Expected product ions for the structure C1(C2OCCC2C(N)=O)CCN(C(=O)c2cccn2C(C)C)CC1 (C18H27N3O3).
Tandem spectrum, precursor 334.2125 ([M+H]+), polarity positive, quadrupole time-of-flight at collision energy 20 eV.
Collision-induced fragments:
94.0296 4
136.0765 100
181.1346 4
182.1182 5
208.0976 6
225.1239 12
334.2130 33
CCS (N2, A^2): 175.6
